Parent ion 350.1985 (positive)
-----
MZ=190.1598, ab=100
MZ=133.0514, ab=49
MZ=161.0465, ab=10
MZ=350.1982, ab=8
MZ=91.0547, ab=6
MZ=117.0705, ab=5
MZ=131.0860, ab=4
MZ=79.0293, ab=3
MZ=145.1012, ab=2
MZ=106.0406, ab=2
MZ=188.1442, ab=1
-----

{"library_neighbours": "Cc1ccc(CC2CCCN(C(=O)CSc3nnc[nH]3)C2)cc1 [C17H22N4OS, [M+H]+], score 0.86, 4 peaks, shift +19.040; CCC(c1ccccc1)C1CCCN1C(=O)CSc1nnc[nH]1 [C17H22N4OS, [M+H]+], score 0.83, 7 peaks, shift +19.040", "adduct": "[M+H]+", "candidate_formulas": "C17H24FN5O2 (-0.5 ppm), C20H23N5O (+2.8 ppm), C17H29F2NO2S (+7.2 ppm), C14H28ClN5O3 (+9.0 ppm), C13H28N5O4P (+9.5 ppm); 27 CHNOPSFCl formulas within 10 ppm", "formula": "C20H23N5O", "diagnostic_ions": "91.0547 = benzyl/tropylium", "smiles": "O=C(Cc1nc2ncccn2n1)N1CCC(CCc2ccccc2)CC1", "name": "1-[4-(2-phenylethyl)piperidin-1-yl]-2-{[1,2,4]triazolo[1,5-a]pyrimidin-2-yl}ethan-1-one", "instrument": "Bruker timsTOF Pro 2", "collision_energy": "40 eV", "ccs": "193.8"}
